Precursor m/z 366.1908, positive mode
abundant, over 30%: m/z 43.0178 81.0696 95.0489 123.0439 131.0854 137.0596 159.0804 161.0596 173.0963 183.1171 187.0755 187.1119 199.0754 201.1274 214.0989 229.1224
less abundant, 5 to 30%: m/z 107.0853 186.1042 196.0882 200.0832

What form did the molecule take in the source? [M+NH4]+
Candidate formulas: C19H24O6 (-0.9 ppm), C12H27ClF2N4OS (+2.2 ppm), C20H28OS2 (-3.4 ppm), C12H21FN6O5 (+3.5 ppm), C12H21F5N4O2 (-4.3 ppm); 31 CHNOPSFCl formulas within 5 ppm
Formula: C19H24O6
Which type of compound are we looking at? Sesquiterpenoids
In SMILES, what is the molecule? CC(=O)OC1CCC(C)C2(C)C(OC(C)=O)c3c(C)coc3C(=O)C12
Instrument: Orbitrap ID-X
Energy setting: NCE 60
